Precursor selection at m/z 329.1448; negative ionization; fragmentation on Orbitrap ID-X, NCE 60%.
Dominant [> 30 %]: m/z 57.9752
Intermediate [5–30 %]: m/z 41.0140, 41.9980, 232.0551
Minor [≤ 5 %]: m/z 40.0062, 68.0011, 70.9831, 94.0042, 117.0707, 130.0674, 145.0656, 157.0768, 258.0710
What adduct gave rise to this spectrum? [M-H]-. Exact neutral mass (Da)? 330.1514. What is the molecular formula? C17H22N4OS. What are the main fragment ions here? 258.0710 C13H12N3OS-, 232.0551 C11H10N3OS-, 41.9980 CNO-. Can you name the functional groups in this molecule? tertiary amine, thioether, benzene ring, pyrrolidine. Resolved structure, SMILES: Cc1ccccc1Cc1n[nH]c(SCCN2CCCC2)nc1=O.
